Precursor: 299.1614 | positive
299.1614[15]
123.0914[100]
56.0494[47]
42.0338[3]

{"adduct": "[M+H]+", "candidate_formulas": "C15H18N6O (-0.3 ppm), C10H18F4N6 (+4.1 ppm), C14H22F4O2 (-4.9 ppm); 16 CHNOPSFCl formulas within 5 ppm", "formula": "C15H18N6O", "fragments": "123.0914 C7H11N2+", "groups": "pyrazole", "smiles": "Cc1nn(C)c(C)c1CC(C)c1nc(-c2cnccn2)no1", "instrument": "Orbitrap ID-X, MSn scans merged into one pseudo-MS2", "collision_energy": "stepped or merged NCE 20/30/40/60"}
